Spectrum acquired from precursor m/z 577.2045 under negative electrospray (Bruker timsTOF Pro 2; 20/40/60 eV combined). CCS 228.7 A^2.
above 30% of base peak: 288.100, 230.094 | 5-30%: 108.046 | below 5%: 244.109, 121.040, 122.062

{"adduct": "[2M-H]-", "formula": "C14H15N3O4", "precursor_ion": "C28H29N6O8-", "fragments": "288.100 C14H14N3O4-; 244.109 C13H14N3O2-; 230.094 C12H12N3O2-; 108.046 C6H6NO-", "groups": "carboxylic acid; amide; benzene ring; pyrazole", "smiles": "Cc1cnn(CC(=O)Nc2cccc(OCC(=O)O)c2)c1", "name": "2-{3-[2-(4-methyl-1H-pyrazol-1-yl)acetamido]phenoxy}acetic acid"}
